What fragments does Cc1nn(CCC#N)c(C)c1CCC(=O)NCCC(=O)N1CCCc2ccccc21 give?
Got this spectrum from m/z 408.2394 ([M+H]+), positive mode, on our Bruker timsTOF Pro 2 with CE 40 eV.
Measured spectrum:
134.0969[36];
162.1034[999];
188.1078[45];
204.1140[364];
233.1402[81];
275.1505[48]
CCS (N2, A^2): 194.0
